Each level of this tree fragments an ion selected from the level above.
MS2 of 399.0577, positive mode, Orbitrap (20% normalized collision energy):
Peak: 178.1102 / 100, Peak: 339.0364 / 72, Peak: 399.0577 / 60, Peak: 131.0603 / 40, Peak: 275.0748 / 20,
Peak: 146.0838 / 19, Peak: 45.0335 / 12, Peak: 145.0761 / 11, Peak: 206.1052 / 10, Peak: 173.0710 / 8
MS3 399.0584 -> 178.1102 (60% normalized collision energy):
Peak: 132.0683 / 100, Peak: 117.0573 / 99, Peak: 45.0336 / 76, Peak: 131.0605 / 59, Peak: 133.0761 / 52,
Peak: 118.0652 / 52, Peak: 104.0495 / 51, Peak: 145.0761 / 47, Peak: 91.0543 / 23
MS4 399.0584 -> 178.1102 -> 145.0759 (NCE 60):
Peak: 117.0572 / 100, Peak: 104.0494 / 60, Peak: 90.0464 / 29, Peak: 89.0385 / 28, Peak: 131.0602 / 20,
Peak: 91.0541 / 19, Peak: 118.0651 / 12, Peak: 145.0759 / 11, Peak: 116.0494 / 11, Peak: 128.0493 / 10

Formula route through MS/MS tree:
C17H17ClFN2O4S+ -(C7H3ClFO3S)-> C10H14N2O+ -(CH5O)-> C9H9N2+
adduct: [M+H]+
formula: C17H16ClFN2O4S
smiles: COCC(=O)N1CCc2c(NS(=O)(=O)c3cc(F)ccc3Cl)cccc21
